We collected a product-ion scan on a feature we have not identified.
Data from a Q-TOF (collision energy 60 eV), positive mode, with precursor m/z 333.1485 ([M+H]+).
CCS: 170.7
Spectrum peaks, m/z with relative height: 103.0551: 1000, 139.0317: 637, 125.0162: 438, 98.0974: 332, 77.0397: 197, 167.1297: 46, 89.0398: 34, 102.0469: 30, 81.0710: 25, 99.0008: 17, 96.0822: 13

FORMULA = C17H21ClN4O
SMILES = O=C(CCc1ccccc1Cl)N1CCCC(Cn2cncn2)C1
